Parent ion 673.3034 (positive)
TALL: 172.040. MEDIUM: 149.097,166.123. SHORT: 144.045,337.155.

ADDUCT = [2M+H]+
FORMULA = C20H20N2O3
FRAGMENTS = 172.040 C10H6NO2+; 166.123 C10H16NO+; 149.097 C10H13O+
SMILES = COc1cc(CCNC(=O)c2c[nH]c(=O)c3ccccc23)ccc1C
INSTRUMENT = Bruker timsTOF Pro 2
COLLISION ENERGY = 60 eV
CCS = 239.7
